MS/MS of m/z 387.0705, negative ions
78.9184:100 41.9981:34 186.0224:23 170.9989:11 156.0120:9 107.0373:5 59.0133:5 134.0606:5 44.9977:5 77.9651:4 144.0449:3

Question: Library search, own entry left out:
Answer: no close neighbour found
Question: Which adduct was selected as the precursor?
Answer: [M-H]-
Question: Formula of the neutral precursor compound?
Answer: C19H21BrN2O2
Question: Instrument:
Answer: Orbitrap ID-X
Question: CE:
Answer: 60% (normalized)
